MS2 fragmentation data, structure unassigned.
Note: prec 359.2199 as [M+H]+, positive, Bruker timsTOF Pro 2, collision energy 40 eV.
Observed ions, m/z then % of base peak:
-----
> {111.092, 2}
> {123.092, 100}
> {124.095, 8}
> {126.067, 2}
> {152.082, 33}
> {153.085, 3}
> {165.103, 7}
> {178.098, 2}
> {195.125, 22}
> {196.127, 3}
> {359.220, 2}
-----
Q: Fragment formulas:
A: 195.125 C9H15N4O+; 165.103 C9H13N2O+; 152.082 C7H10N3O+; 123.092 C7H11N2+
Q: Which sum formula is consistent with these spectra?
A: C18H26N6O2
Q: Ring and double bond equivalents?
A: 9
Q: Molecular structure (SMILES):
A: COc1ccnc(N2CCN(C(=O)CCc3c(C)nn(C)c3C)CC2)n1
Q: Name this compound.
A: 1-[4-(4-methoxypyrimidin-2-yl)piperazin-1-yl]-3-(1,3,5-trimethyl-1H-pyrazol-4-yl)propan-1-one
